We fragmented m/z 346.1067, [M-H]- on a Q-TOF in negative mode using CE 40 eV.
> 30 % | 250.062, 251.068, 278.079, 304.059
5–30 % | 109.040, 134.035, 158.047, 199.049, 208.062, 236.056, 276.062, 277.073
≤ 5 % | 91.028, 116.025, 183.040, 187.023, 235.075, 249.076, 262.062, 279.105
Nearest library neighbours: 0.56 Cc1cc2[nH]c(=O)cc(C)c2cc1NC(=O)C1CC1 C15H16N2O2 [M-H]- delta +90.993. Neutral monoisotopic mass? 347.1131. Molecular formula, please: C17H13N7O2. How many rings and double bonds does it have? 15. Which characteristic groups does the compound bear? amide, pyridine, imidazole. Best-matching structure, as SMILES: O=C(Nc1cc(-c2nc(-c3cnc4cnccn34)no2)ccn1)C1CC1.
